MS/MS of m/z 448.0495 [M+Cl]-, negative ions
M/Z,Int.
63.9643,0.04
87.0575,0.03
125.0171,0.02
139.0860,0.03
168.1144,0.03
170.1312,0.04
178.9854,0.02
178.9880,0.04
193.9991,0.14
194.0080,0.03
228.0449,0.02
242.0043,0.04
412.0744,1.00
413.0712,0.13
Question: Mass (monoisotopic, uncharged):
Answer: 413.0788
Question: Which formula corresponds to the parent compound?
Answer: C15H19ClF3N3O3S
Question: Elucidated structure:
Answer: CNC(=O)CN1CCC(NS(=O)(=O)c2ccc(Cl)cc2C(F)(F)F)CC1
Question: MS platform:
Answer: Bruker timsTOF Pro 2
Question: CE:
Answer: 20/40/60 eV combined
Question: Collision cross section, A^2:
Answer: 193.9
